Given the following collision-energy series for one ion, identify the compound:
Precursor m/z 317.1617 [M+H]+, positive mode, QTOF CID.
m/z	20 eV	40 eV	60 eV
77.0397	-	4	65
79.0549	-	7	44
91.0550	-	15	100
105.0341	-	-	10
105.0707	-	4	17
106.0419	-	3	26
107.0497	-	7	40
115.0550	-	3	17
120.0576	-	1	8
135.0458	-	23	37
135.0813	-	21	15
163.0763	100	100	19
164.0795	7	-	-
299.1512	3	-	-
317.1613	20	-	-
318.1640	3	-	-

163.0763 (C10H11O2+) dominates at low energy and 91.0550 (C7H7+) at high energy.
Formula: C16H20N4O3
Smiles: CCOc1cc(C(=O)NC2CCOC2c2ncn[nH]2)ccc1C
